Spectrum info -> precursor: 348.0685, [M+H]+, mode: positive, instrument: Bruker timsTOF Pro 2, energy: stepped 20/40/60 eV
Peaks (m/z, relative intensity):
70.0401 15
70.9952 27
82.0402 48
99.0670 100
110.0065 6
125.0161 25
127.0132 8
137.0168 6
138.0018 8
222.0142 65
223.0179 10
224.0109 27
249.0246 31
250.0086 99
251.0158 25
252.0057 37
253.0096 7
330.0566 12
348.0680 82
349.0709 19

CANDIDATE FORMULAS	C15H14ClN5OS (+1.3 ppm), C17H11F2NO5 (+2.0 ppm), C11H13N3O10 (+3.3 ppm), C18H12F3NOS (+5.9 ppm); 102 CHNOPSFCl formulas within 10 ppm
FORMULA	C15H14ClN5OS
FRAGMENTS	250.0086 C12H9ClNOS+, 249.0246 C12H10ClN2S+, 222.0142 C11H9ClNS+, 99.0670 C3H7N4+, 82.0402 C3H4N3+
SMILES	O=C(Cc1csc(Cc2cccc(Cl)c2)n1)NCc1nnc[nH]1
